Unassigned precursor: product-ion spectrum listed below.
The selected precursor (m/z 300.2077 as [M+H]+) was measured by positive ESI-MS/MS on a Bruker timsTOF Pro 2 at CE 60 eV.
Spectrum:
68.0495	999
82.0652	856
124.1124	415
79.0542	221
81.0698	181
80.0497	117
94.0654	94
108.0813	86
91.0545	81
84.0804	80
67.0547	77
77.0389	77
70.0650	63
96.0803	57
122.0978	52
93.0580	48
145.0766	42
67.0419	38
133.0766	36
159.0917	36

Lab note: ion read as [M+H]+, so M = 300.2077 - 1.0073 = 299.2004 Da.
Searched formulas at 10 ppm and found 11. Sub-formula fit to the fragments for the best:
C15H26FN3O2 -1.6 ppm, 97%
C18H25N3O +2.2 ppm, 100%
C16H30NO2P -3.3 ppm, 98%
C11H22FN9 +7.4 ppm, 98%
C15H29N3OS -9.1 ppm, 97%
Most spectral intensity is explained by C18H25N3O; it sits at +2.2 ppm with RDBE 8.
Consistent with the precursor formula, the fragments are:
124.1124 C8H14N+, loss of C10H12N2O
82.0652 C5H8N+, loss of C13H18N2O
81.0698 C6H9+, loss of C12H17N3O
79.0542 C6H7+, loss of C12H19N3O
68.0495 C4H6N+, loss of C14H20N2O
Solution: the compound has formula C18H25N3O and SMILES CC(=O)Nc1cccc(NC2CC3CCC(C2)N3C2CC2)c1.
